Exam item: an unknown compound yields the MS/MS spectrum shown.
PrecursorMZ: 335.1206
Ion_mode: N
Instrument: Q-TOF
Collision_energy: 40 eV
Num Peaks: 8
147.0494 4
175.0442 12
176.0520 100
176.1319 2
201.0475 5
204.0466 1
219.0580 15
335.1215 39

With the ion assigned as [M-H]-, the free molecule has mass 335.1206 + 1.0073 = 336.1279.
Searched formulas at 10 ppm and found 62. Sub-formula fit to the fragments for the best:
C12H19ClF2N6O +0.5 ppm, 100%
C13H17FN8S -0.6 ppm, 100%
C20H17FN2O2 +1.4 ppm, 100%
C17H18F2N2O3 -2.0 ppm, 100%
The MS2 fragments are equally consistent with C20H17FN2O2 and with C13H17FN8S; C20H17FN2O2 is the formula (+1.4 ppm, RDBE 13).
Assign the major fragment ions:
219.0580 C11H8FN2O2-, loss of C9H8
201.0475 C11H6FN2O-, loss of C9H10O
176.0520 C10H7FNO-, loss of C10H9NO
175.0442 C10H6FNO-, loss of C10H10NO
147.0494 C9H6FN-, loss of C11H10NO2
Candidate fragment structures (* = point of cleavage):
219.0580 *NC(=O)c1c[nH]c2c(C)cc(F)cc2c1=O
176.0520 *c1c[nH]c2c(C)cc(F)cc2c1=O
175.0442 *c1c[nH]c2c(C)cc(F)cc2c1=O
Structure: Cc1cc(F)cc2c(=O)c(C(=O)NC3CCc4ccccc43)c[nH]c12 (C20H17FN2O2).
